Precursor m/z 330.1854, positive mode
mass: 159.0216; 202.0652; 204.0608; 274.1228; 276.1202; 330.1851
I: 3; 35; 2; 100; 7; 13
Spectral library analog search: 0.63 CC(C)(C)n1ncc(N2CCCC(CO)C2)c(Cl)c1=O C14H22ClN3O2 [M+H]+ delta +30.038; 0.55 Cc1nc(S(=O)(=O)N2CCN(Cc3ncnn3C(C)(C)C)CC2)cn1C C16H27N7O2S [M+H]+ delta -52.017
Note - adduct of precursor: [M+H]+
Formulas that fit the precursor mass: C15H27N3O3S (+2.5 ppm), C13H29F2N3S2 (+3.1 ppm), C10H28ClN7OS (+5.1 ppm), C15H30ClF2NS (+7.8 ppm), C15H24FN3O4 (+9.2 ppm); 33 CHNOPSFCl formulas within 10 ppm
Which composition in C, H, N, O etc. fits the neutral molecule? C15H27N3O3S
What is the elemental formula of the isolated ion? C15H28N3O3S+
Exercise: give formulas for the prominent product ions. 274.1228 C11H20N3O3S+
Elucidated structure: O=S(=O)(c1c(C)nn(C(C)(C)C)c1C)N1CCOCC1(C)C
Instrument: Bruker timsTOF Pro 2
CE: 20 eV
CCS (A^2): 176.7
